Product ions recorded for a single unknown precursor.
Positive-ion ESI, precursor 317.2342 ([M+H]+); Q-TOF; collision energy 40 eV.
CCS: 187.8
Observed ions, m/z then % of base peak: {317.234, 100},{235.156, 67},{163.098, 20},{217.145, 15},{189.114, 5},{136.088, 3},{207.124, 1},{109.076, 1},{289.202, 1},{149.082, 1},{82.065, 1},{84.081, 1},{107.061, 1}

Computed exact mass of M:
316.2263
Which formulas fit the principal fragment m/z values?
235.156 C12H19N4O+, 217.145 C12H17N4+, 163.098 C8H11N4+
m/z 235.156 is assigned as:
C12H19N4O+
Molecular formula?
C18H28N4O
Substructure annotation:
aniline nitrogen; piperidine; pyrimidine
Q: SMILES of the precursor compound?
c1nc(NC2CC2)cc(N2CCC(OC3CCCCC3)CC2)n1
